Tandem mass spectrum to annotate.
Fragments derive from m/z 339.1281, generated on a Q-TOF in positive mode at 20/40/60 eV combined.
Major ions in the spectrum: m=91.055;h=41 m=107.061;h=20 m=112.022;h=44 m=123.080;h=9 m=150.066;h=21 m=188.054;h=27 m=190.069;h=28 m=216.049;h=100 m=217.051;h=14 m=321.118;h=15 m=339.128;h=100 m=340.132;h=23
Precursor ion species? [M+H]+
MONOISOTOPIC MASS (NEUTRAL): 338.1201
The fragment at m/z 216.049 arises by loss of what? C6H9N3
Diagnostic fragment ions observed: 91.055 = benzyl/tropylium
Empirical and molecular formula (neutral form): C18H18N4OS
Substructures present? amide; benzene ring; thiazole; pyrimidine
Translate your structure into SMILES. Cc1nccc(CNC(=O)c2sc(Cc3ccccc3)nc2C)n1
